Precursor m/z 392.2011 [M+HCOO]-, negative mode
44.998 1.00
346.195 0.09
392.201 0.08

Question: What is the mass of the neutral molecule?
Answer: 347.2031
Question: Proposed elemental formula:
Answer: C19H29N3OS
Question: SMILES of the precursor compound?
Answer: Cc1ccc(NC(=O)NCC2CCN(C3CCSC3)CC2)cc1C
Question: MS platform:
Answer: Orbitrap ID-X
Question: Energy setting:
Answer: NCE 15%
